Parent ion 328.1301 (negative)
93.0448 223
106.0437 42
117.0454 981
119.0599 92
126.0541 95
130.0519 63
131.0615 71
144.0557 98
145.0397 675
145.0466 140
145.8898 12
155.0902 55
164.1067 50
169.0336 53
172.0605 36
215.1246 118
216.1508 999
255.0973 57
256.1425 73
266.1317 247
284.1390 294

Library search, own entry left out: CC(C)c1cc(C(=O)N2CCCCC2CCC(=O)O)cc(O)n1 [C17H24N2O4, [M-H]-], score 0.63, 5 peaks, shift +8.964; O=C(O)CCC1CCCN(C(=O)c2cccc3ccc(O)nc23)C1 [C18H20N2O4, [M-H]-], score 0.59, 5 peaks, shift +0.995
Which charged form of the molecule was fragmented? [M-H]-
What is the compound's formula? C17H19N3O4
Groups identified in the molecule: carboxylic acid, amide, pyridine, piperidine, pyrimidine
Canonical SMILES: O=C(O)CCC1CCCN(C(=O)c2cnc3ccccn3c2=O)C1
Molecule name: 3-(1-{4-oxo-4H-pyrido[1,2-a]pyrimidine-3-carbonyl}piperidin-3-yl)propanoic acid
Which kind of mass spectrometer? Bruker timsTOF Pro 2
CE: 40 eV
CCS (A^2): 183.1
